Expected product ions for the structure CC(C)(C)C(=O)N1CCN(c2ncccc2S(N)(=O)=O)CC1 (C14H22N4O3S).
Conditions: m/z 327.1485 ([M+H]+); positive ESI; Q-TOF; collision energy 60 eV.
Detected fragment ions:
- >30%: 78.0335 [C5H4N+]	107.0618 [C6H7N2+]	119.0609 [C7H7N2+]
- 5-30%: 78.0357	80.0501 [C5H6N+]	83.0609 [C4H7N2+]	92.0510 [C6H6N+]	110.0066	131.0623	133.0785	135.0553	137.0191
Collision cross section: 176.2
